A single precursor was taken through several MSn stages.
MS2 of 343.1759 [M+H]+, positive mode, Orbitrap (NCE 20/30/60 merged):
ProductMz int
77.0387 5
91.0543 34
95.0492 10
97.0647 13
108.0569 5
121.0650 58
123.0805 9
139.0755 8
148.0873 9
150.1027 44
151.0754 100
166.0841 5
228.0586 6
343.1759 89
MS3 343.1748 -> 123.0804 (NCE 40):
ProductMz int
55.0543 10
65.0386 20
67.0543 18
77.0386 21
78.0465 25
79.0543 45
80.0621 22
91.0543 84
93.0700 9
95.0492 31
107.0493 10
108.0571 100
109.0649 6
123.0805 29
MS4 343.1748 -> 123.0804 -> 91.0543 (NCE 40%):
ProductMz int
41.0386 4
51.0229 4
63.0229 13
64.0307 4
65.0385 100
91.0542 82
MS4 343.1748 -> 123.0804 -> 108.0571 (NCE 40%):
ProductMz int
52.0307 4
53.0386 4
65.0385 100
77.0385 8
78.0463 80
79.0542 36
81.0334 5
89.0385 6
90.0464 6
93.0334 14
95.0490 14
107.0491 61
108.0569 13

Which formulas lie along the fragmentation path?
C18H23N4O3+ -(C10H12N4O2)-> C8H11O+ -(CH4O)-> C7H7+
C18H23N4O3+ -(C10H12N4O2)-> C8H11O+ -(CH3)-> C7H8O+
Predicted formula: C18H22N4O3
Candidate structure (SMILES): COc1ccc(OC)c(CNC(=O)c2ccnc(N3CCCC3)n2)c1
